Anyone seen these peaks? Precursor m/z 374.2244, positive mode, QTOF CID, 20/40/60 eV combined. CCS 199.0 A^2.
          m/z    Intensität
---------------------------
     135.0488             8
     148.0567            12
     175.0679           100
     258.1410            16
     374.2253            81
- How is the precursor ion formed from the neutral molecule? [M+H]+
- Write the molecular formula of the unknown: C21H28FN3O2
- Inferred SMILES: n1c(CN2CCC(OCC3CCCCO3)CC2)ccn1-c1ccc(F)cc1
